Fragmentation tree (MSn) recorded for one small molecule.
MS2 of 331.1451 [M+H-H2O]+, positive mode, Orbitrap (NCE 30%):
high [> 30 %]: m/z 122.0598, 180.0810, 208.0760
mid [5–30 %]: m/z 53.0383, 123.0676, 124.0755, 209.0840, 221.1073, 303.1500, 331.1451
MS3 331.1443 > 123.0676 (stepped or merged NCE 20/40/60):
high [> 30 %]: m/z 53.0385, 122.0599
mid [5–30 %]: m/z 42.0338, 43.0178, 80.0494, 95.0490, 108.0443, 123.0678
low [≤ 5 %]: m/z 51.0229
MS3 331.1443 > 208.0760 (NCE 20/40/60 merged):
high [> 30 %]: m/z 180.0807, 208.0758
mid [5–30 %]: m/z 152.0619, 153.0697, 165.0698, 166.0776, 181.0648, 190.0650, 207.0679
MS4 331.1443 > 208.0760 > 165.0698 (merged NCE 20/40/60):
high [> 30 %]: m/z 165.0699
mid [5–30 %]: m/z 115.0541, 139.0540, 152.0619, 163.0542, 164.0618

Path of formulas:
C21H19N2O2+ -(C14H10NO)-> C7H9NO+
C21H19N2O2+ -(C7H9NO)-> C14H10NO+ -(CHNO)-> C13H9+
{"formula": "C21H20N2O3", "smiles": "CC(=NNC(=O)C(O)(c1ccccc1)c1ccccc1)c1ccc(C)o1"}
